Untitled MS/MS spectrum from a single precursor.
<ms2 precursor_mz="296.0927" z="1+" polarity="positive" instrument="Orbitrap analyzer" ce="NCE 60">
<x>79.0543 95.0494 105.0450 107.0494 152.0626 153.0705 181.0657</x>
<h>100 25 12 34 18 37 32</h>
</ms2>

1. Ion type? [M+H-H2O]+
2. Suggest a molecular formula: C17H15NO5
3. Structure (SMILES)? O=C(NCCC(O)c1ccco1)c1cc(=O)c2ccccc2o1
